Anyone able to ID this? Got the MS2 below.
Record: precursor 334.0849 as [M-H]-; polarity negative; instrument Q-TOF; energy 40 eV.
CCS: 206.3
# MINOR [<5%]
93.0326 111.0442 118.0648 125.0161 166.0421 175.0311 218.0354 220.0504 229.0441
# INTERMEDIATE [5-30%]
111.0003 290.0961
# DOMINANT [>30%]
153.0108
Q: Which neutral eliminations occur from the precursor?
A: CO2 (carbon dioxide) to 290.0961
Q: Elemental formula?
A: C17H18ClNO4
Q: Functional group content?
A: carboxylic acid, tertiary amine, benzene ring, morpholine, furan, aryl chloride
Q: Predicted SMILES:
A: CC(c1ccc(C(=O)O)o1)N1CCOC(c2ccc(Cl)cc2)C1
